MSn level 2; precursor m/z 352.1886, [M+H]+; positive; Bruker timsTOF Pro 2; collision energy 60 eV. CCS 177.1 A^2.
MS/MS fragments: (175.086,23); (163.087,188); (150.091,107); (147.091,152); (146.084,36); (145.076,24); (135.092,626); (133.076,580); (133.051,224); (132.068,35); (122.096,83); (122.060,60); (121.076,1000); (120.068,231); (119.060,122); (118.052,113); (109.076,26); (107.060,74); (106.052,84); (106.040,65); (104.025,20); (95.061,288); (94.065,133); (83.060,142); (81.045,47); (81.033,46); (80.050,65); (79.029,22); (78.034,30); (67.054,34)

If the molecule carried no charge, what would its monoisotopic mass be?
351.1808
Which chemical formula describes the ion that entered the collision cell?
C18H22N7O+
Deduce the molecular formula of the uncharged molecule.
C18H21N7O
Annotated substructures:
lactam; aniline nitrogen; nitrile; imidazole; pyrimidine
Proposed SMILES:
Cn1ccnc1C1C(CNc2nccc(C#N)n2)CCC(=O)N1C1CC1
